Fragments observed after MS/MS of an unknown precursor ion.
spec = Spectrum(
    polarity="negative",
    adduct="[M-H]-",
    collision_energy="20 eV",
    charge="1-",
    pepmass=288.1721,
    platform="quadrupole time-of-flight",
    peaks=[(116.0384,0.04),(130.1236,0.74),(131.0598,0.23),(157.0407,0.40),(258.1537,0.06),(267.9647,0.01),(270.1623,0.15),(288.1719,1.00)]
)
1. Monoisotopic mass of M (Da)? 289.1790
2. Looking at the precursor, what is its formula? C16H22N3O2-
3. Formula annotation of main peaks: 270.1623 C16H20N3O-; 157.0407 C9H5N2O-; 131.0598 C8H7N2-; 130.1236 C7H16NO-; 116.0384 C7H4N2-
4. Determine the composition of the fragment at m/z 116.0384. C7H4N2-
5. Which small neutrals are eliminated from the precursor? H2O (water) to 270.1623
6. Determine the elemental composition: C16H23N3O2
7. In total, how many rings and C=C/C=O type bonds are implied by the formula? 7
8. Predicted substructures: amide, alcohol, aniline nitrogen, nitrile, benzene ring
9. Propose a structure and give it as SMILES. CCCCC(C)(CO)NC(=O)CNc1ccc(C#N)cc1
